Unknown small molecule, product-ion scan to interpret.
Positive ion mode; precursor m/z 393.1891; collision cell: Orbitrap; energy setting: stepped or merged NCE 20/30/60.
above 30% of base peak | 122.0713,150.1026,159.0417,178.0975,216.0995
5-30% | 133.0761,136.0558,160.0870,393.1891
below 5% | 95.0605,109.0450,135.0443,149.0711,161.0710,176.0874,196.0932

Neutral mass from [M+H]+: 393.1891 - 1.0073 = 392.1818 Da.
Accurate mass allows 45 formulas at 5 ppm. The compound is C20H23F3N4O (-1.5 ppm, 10 rings plus double bonds).
Consistent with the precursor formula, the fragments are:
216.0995 C11H13F3N+, loss of C9H11N3O
178.0975 C9H12N3O+, loss of C11H12F3N
159.0417 C8H6F3+, loss of C12H18N4O
150.1026 C8H12N3+, loss of C12H12F3NO
122.0713 C6H8N3+, loss of C14H16F3NO
Annotation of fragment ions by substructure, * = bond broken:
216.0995 *N(Cc1ccccc1C(F)(F)F)C1CC1
178.0975 *C(=O)c1cnn2c1C(CN)CCC2
159.0417 *Cc1ccccc1C(F)(F)F
150.1026 *c1cnn2c1C(CN)CCC2
The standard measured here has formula C20H23F3N4O and structure NCC1CCCn2ncc(C(=O)N(Cc3ccccc3C(F)(F)F)C3CC3)c21.
